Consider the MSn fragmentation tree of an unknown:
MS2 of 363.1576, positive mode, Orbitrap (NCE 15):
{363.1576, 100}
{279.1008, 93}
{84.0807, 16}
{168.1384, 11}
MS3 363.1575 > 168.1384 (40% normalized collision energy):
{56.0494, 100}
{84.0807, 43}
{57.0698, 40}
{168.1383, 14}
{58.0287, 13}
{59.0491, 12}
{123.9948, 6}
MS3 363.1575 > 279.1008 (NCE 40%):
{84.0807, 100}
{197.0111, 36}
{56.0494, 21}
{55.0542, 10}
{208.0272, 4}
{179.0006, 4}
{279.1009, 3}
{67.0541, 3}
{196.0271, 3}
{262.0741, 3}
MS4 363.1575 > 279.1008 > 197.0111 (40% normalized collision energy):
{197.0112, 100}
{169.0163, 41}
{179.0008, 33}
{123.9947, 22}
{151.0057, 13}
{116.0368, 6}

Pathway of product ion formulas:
C18H24ClN4O2+ -(C8H6ClN3O)-> C10H18NO+
C18H24ClN4O2+ -(C5H8O)-> C13H16ClN4O+
Question: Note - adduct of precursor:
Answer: [M+H]+
Question: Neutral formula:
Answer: C18H23ClN4O2
Question: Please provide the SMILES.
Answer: CC(C)CC(=O)N1CCC(NC(=O)c2cc3cc(Cl)ccn3n2)CC1
